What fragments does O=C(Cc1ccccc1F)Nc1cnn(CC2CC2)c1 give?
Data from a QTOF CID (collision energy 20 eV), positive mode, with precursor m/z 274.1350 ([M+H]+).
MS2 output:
Mz=274.1356; intensity=80; ann=C15H17FN3O+
Mz=232.0886; intensity=23; ann=C12H11FN3O+
Mz=220.0887; intensity=100; ann=C11H11FN3O+
Mz=138.1034; intensity=8
Mz=121.0767; intensity=2
Mz=109.0454; intensity=6; ann=C7H6F+
Mz=96.0559; intensity=2; ann=C4H6N3+
Mz=84.0559; intensity=4; ann=C3H6N3+
